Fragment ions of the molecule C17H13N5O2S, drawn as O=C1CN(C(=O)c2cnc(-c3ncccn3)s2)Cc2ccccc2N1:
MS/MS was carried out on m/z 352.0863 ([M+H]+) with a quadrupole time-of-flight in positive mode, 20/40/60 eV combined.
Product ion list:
77.0388 4 C6H5+
79.0543 4 C6H7+
91.0546 2 C7H7+
106.0655 100 C7H8N+
118.0654 3 C8H8N+
132.0448 8 C8H6NO+
162.0127 22 C7H4N3S+
164.0281 3 C7H6N3S+
190.0076 20 C8H4N3OS+
219.0344 3 C9H7N4OS+
352.0872 31 C17H14N5O2S+
